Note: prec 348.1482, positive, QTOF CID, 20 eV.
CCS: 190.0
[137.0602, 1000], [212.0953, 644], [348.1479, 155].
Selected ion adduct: [M+H]+
Based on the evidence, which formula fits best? C18H22ClN3O2
Molecular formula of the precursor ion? C18H23ClN3O2+
To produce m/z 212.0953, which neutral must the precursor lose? C8H8O2
Substructures: phenol; methoxy; tertiary amine; benzene ring; pyridine; piperazine; aryl chloride
Best-matching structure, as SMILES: COc1cc(CN2CCN(Cc3ccc(Cl)cn3)CC2)ccc1O
